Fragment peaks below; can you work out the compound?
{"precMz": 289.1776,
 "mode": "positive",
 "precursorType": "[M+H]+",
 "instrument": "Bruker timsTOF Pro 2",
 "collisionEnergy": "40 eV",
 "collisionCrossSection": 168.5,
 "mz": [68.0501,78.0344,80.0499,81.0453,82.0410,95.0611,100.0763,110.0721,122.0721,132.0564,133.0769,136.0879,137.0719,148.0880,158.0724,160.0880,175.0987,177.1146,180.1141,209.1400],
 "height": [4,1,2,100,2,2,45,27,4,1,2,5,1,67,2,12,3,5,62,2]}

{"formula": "C14H20N6O", "smiles": "COC1CC(c2nc(C3CC3)n[nH]2)N(Cc2ccn[nH]2)C1", "name": "3-cyclopropyl-5-[(2S,4R)-4-methoxy-1-[(1H-pyrazol-5-yl)methyl]pyrrolidin-2-yl]-1H-1,2,4-triazole"}
